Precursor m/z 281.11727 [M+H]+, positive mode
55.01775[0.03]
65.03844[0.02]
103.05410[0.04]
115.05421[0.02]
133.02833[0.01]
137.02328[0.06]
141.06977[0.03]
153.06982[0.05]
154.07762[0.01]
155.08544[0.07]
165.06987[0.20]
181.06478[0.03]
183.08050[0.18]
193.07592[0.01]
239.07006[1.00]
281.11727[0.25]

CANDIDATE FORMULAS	C18H16O3 (+0.2 ppm), C6H16F4N6S (+2.4 ppm), C11H22ClN2O2P (-2.7 ppm), C12H17N4O2P (+3.9 ppm), C13H25ClS2 (+4.9 ppm); 17 CHNOPSFCl formulas within 5 ppm
FORMULA	C18H16O3
SMILES	c12ccc(OC(C)C)cc1occ(-c1ccccc1)c2=O
NAME	ipriflavone
INSTRUMENT	Orbitrap ID-X
COLLISION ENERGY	merged NCE 20/30/60
